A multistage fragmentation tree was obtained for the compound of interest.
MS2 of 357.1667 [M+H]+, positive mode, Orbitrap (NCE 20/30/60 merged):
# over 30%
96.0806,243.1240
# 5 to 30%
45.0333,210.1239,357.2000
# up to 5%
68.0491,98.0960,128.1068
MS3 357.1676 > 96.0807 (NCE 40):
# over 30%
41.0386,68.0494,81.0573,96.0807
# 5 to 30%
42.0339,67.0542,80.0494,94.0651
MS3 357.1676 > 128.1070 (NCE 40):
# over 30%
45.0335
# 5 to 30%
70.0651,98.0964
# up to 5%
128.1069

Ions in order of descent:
C17H21N6O3+ -(C11H11N5O3)-> C6H10N+
Question: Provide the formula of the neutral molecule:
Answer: C17H20N6O3
Question: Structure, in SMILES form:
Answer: COCc1noc(C2CCCCN2Cc2nc(-c3ccccn3)no2)n1
Question: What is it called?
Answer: 2-[5-({2-[3-(METHOXYMETHYL)-1,2,4-OXADIAZOL-5-YL]PIPERIDIN-1-YL}METHYL)-1,2,4-OXADIAZOL-3-YL]PYRIDINE
